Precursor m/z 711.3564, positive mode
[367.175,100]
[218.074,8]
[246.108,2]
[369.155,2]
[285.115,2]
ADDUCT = [2M+Na]+
NEUTRAL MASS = 344.1848
FORMULA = C18H24N4O3
SMILES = Cc1cccc(C)c1OCC(=O)N(C)CC1OCCC1c1ncn[nH]1
INSTRUMENT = Bruker timsTOF Pro 2
COLLISION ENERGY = 20/40/60 eV combined
CCS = 263.0
